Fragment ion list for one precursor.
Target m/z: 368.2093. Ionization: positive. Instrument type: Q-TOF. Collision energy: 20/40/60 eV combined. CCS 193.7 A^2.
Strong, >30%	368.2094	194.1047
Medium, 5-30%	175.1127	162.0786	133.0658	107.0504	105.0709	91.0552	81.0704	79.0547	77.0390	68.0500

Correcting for [M+H]+, the parent compound comes out at 368.2093 - 1.0073 = 367.2020 Da.
Of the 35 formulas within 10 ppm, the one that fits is C20H25N5O2 (+3.3 ppm, RDBE 11).
The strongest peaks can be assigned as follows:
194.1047 C8H12N5O+, loss of C12H14O
175.1127 C12H15O+, loss of C8H11N5O
162.0786 C7H8N5+, loss of C13H18O2
133.0658 C9H9O+, loss of C11H17N5O
107.0504 C7H7O+, loss of C13H19N5O
105.0709 C8H9+, loss of C12H17N5O2
91.0552 C7H7+, loss of C13H19N5O2
81.0704 C6H9+, loss of C14H17N5O2
79.0547 C6H7+, loss of C14H19N5O2
Annotated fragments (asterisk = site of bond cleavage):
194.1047 *N(C)c1cc(COC)nc2ncnn12
175.1127 *C1CC(Oc2ccccc2)C1(C)C
162.0786 *Cc1cc(N(*)C)n2ncnc2n1
107.0504 *C(*)Oc1ccccc1
We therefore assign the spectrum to CC1(C)C(Oc2ccccc2)CC1N(C)c1cc(COC)nc2ncnn12, a compound of formula C20H25N5O2.
